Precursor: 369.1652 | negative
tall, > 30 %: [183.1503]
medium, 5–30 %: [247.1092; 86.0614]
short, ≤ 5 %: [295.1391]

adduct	[M-H]-
neutral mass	370.1726
formula	C18H27FN2O3S
fragments	183.1503 C10H19N2O-; 86.0614 C4H8NO-
name	N-({1-[(2-fluoro-4-methylphenyl)methanesulfonyl]piperidin-3-yl}methyl)-2-methylpropanamide
smiles	Cc1ccc(CS(=O)(=O)N2CCCC(CNC(=O)C(C)C)C2)c(F)c1
instrument	Bruker timsTOF Pro 2
collision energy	20/40/60 eV combined
ccs	182.9
